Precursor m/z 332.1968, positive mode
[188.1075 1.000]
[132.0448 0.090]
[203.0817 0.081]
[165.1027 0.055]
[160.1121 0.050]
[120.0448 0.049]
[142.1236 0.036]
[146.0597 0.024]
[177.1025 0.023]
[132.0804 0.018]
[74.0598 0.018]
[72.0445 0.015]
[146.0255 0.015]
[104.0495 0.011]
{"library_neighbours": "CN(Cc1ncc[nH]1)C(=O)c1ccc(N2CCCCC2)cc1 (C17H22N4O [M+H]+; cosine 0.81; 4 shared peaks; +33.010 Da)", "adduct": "[M+H]+", "candidate_formulas": "C18H25N3O3 (-0.2 ppm), C11H25N9OS (-2.3 ppm), C13H26ClN7O (+2.4 ppm), C12H26N7O2P (+2.9 ppm); 23 CHNOPSFCl formulas within 10 ppm", "formula": "C18H25N3O3", "fragments": "203.0817 C11H11N2O2+; 188.1075 C12H14NO+; 132.0448 C8H6NO+", "rdbe": "8", "name": "(2S,4S)-4-methoxy-1-[4-(piperidin-1-yl)benzoyl]pyrrolidine-2-carboxamide", "smiles": "COC1CC(C(N)=O)N(C(=O)c2ccc(N3CCCCC3)cc2)C1", "instrument": "Bruker timsTOF Pro 2", "collision_energy": "40 eV", "ccs": "183.7"}
